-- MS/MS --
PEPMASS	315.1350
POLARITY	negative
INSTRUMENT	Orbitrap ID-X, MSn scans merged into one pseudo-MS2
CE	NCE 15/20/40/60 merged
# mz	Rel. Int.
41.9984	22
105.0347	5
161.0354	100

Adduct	[M-H]-
Neutral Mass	316.1423
Candidate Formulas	C17H20N2O4 (-0.1 ppm), C10H26ClN4O3P (-2.6 ppm), C18H16N6 (-4.3 ppm), C10H17FN8O3 (+4.8 ppm); 21 CHNOPSFCl formulas within 5 ppm
Formula	C17H20N2O4
Fragments	161.0354 C8H5N2O2-; 41.9984 CNO-
Diagnostic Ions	41.9984 = cyanate
Rdbe	9
Smiles	C1CCC(OC(=O)CCn2[nH]c(=O)c3ccccc3c2=O)CC1
